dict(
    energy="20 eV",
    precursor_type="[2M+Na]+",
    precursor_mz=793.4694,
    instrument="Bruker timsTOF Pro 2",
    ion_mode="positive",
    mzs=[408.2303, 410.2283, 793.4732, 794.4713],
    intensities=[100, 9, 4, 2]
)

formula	C19H35N3O3S
